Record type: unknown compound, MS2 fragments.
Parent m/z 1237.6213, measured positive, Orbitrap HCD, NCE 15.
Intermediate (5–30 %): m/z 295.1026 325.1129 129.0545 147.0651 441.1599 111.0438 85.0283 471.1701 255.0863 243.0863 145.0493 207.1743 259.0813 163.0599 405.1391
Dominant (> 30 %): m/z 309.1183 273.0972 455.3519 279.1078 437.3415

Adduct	[M+H]+
Formula	C59H96O27
Rdbe	12
Class	Lipids and lipid-like molecules > Prenol lipids
Groups	ester; alcohol; glycoside
Smiles	CC1OC(OC2C(OC3CCC4(C)C(CCC5(C)C4CC=C4C6CC(C)(C)CCC6(C(=O)OC6OC(COC7OC(CO)C(O)C(O)C7O)C(O)C(O)C6O)CCC45C)C3(C)CO)OCC(O)C2O)C(O)C(OC2OC(CO)C(O)C(O)C2O)C1O
Name	Macranthoidin A
